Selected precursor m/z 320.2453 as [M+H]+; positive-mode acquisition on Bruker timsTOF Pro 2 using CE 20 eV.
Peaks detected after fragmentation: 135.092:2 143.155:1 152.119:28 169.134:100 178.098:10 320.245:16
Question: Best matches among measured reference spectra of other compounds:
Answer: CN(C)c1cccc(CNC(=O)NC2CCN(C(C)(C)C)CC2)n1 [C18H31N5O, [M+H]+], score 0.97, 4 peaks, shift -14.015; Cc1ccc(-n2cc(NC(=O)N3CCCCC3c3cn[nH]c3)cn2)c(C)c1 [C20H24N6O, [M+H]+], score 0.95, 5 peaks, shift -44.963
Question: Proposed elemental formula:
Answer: C17H29N5O
Question: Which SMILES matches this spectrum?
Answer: CCN1CCCC(CNC(=O)NCc2cccc(N(C)C)n2)C1
